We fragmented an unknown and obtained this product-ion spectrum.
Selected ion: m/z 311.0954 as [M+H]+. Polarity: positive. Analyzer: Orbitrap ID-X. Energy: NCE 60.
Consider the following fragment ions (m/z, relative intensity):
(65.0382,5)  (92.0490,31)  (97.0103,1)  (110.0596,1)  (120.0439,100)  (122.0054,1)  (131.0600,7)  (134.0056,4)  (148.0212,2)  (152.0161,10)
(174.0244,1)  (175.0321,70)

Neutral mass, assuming [M+H]+: 311.0954 - 1.0073 = 310.0881 Da.
Considering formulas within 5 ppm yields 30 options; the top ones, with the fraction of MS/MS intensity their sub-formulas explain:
C14H16FN2O3P -0.4 ppm, 92%
C15H16ClFN2O2 -1.0 ppm, 92%
C16H14N4OS -2.3 ppm, 100%
C10H13F3N4O4 -2.5 ppm, 92%
C8H16ClFN8S -3.2 ppm, 94%
Given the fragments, C16H14N4OS is the most plausible formula (-2.3 ppm; RDBE 12).
Top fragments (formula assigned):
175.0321 C9H7N2S+, loss of C7H8N2O
131.0600 C8H7N2+, loss of C8H8N2OS
120.0439 C7H6NO+, loss of C9H9N3S
92.0490 C6H6N+, loss of C10H9N3OS
The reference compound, O=C(Cc1cccnc1)NCc1nccnc1-c1ccsc1, has the formula C16H14N4OS.
